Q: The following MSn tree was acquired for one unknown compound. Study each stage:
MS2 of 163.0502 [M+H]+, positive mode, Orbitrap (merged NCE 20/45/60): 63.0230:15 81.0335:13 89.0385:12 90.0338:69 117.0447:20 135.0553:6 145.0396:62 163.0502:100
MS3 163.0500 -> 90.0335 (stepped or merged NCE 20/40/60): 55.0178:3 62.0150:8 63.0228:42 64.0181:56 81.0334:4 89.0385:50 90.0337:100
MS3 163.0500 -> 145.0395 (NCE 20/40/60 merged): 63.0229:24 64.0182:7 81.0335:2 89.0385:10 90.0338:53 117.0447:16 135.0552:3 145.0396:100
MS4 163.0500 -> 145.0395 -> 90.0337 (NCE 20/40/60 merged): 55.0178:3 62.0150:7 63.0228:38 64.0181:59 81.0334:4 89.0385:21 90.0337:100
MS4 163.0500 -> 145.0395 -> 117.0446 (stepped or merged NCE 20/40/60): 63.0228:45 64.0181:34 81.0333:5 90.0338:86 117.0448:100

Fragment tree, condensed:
C8H7N2O2+ -(H2O)-> C8H5N2O+ -(C2HNO)-> C6H4N+
C8H7N2O2+ -(H2O)-> C8H5N2O+ -(CO)-> C7H5N2+
1. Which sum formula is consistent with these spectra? C8H6N2O2
2. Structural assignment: O=C(O)c1n[nH]c2ccccc12
3. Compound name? Indazole-3-carboxylic acid
